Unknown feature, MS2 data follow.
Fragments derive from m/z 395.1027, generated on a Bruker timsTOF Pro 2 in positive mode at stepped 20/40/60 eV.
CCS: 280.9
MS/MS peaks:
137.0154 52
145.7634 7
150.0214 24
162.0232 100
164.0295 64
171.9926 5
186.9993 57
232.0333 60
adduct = [M+H]+
formula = C18H20Cl2N4O2
smiles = O1CCN(C(=O)Nc2cnn(CC3CC3)c2)CC1c1ccc(Cl)c(Cl)c1
